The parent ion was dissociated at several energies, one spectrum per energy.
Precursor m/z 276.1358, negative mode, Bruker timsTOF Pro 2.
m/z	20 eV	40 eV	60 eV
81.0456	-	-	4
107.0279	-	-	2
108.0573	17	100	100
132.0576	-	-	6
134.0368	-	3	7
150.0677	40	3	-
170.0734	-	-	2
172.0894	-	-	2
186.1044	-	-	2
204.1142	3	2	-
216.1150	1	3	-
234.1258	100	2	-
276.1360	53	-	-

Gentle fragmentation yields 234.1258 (C12H16N3O2-) as the main ion, while stronger fragmentation makes 108.0573 (C5H6N3-) the main ion.
1. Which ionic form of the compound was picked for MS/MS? [M-H]-
2. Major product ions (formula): 234.1258 C12H16N3O2-, 150.0677 C7H8N3O-, 108.0573 C5H6N3-
3. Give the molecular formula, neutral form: C14H19N3O3
4. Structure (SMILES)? CC(=O)Nc1cccnc1NC(=O)C1CCCOC1C
